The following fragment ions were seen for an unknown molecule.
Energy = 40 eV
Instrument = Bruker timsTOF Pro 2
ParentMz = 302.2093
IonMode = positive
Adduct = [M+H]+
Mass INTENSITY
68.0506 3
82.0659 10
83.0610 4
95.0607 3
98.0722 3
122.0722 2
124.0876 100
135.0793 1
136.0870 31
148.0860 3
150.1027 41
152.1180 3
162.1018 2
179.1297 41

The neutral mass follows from [M+H]+ as 302.2093 - 1.0073 = 301.2020 Da.
Formula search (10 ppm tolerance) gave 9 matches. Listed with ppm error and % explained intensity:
C15H23N7 +1.8 ppm, 100%
C12H24FN7O -2.0 ppm, 98%
C19H27NO2 -7.2 ppm, 95%
C12H27N7S -9.4 ppm, 98%
Consensus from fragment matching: C15H23N7 (+1.8 ppm error, RDBE 8).
Here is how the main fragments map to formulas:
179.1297 C9H15N4+, loss of C6H9N3
150.1027 C8H12N3+, loss of C7H12N4
136.0870 C7H10N3+, loss of C8H14N4
124.0876 C6H10N3+, loss of C9H14N4
98.0722 C4H8N3+, loss of C11H16N4
82.0659 C5H8N+, loss of C10H16N6
Substructure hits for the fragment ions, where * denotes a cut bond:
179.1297 *CNC1CCc2nc(CC)nn2C1
150.1027 *C1CCc2nc(CC)nn2C1
136.0870 *Cc1nnc(C2CC2)n1C
124.0876 *c1nnc(C2CC2)n1C
Result: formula C15H23N7, SMILES CCc1nc2n(n1)CC(NCc1nnc(C3CC3)n1C)CC2
